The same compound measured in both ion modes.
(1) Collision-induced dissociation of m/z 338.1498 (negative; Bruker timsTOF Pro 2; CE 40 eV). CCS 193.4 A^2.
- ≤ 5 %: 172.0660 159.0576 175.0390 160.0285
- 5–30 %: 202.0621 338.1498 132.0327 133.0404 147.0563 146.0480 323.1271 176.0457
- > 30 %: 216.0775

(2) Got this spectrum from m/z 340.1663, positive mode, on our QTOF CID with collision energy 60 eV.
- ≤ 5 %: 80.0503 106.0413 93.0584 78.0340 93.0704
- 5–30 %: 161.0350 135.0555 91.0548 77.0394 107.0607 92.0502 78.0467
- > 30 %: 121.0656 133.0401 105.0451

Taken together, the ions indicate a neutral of 339.1571 from 338.1498 as [M-H]-; 339.1590 from 340.1663 as [M+H]+.
formula: C19H21N3O3
fragments: from the [M-H]- precursor, 323.1271 C18H17N3O3-; 216.0775 C11H10N3O2-; 202.0621 C10H8N3O2-; 133.0404 C7H5N2O-; 132.0327 C7H4N2O-
smiles: COc1ccc(CCC(C)NC(=O)c2ccc3[nH]c(=O)[nH]c3c2)cc1
name: N-[4-(4-methoxyphenyl)butan-2-yl]-2-oxo-2,3-dihydro-1H-1,3-benzodiazole-5-carboxamide
